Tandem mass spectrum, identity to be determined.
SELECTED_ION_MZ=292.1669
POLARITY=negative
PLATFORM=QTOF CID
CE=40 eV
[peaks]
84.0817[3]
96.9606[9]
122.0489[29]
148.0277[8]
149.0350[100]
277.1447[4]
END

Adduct [M-H]- -> M = 292.1669 + 1.0073 = 293.1742 Da
14 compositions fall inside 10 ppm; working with C15H23N3O3 (+0.8 ppm; RDBE 6).
Going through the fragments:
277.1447 C14H19N3O3-, loss of a methyl radical (CH3)
149.0350 C7H5N2O2-, loss of C8H17NO
148.0277 C7H4N2O2-, loss of C8H18NO
122.0489 C6H6N2O-, loss of C9H16NO2
84.0817 C5H10N-, loss of C10H12N2O3
Confirmed: COc1ccc(NC(=O)N2CC(C)OC(C)(C)C2)c(C)n1 (C15H23N3O3).
